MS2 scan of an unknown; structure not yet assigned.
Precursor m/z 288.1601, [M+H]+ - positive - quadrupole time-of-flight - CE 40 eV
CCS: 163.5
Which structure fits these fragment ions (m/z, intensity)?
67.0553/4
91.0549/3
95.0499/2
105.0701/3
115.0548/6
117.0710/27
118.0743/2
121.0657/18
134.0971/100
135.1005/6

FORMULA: C17H21NO3
GROUPS: ester, amide, methoxy, benzene ring
SMILES: O(C)C(=O)C(C)(CNC(=O)C1CC=CC1)c1ccccc1
NAME: methyl 3-[(cyclopent-3-en-1-yl)formamido]-2-methyl-2-phenylpropanoate
